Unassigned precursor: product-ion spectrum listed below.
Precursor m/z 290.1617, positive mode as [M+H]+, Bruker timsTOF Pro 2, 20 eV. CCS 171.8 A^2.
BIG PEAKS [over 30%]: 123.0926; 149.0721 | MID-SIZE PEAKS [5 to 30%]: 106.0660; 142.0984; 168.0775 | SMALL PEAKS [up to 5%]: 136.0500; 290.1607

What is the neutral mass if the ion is [M+H]+? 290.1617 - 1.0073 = 289.1544 Da.
Accurate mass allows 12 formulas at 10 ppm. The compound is C14H19N5O2 (+1.9 ppm, 8 rings plus double bonds).
Fragment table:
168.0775 C7H10N3O2+, loss of C7H10N2
149.0721 C8H9N2O+, loss of C6H11N3O
142.0984 C6H12N3O+, loss of C8H8N2O
123.0926 C7H11N2+, loss of C7H9N3O2
106.0660 C7H8N+, loss of C7H12N4O2
Annotated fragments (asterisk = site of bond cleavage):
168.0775 *C(=O)Nc1cnn(CCOC)c1
149.0721 *C(=O)NCc1ncccc1C
142.0984 *Nc1cnn(CCOC)c1
123.0926 *NCc1ncccc1C
The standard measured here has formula C14H19N5O2 and structure COCCn1cc(NC(=O)NCc2ncccc2C)cn1.
